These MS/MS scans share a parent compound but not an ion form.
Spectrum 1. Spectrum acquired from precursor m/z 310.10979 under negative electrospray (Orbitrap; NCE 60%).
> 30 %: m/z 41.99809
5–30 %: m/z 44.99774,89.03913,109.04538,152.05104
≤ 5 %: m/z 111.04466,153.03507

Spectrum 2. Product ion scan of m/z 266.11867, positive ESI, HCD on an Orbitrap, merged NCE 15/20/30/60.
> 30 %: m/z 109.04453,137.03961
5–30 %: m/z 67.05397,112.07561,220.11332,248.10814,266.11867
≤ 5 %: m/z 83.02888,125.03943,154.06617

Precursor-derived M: 265.1116 from 310.10979 as [M+HCOO]-; 265.1114 from 266.11867 as [M+H]+.
Question: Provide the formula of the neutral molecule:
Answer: C14H16FNO3
Question: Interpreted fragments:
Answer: from the [M+H]+ precursor, 220.11332 C13H15FNO+; 137.03961 C8H6FO+; 112.07561 C6H10NO+; 109.04453 C7H6F+; 67.05397 C5H7+
Question: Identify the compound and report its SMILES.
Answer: Cc1ccc(F)cc1C(=O)NC1CCC(C(=O)O)C1
